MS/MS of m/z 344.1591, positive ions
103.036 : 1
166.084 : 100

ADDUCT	[M+H]+
CANDIDATE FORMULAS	C18H24ClF2NO (+1.1 ppm), C16H20F3N3O2 (+3.1 ppm), C14H31ClNO2PS (+4.8 ppm), C13H24F3N3O2S (-6.7 ppm), C16H26FN3S2 (-9.9 ppm); 51 CHNOPSFCl formulas within 10 ppm
FORMULA	C16H20F3N3O2
FRAGMENTS	166.084 C7H11F3N+
SMILES	CNC(=O)c1cccc(NC(=O)CN2CCCC(C(F)(F)F)C2)c1
INSTRUMENT	Bruker timsTOF Pro 2
COLLISION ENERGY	40 eV
CCS	180.1
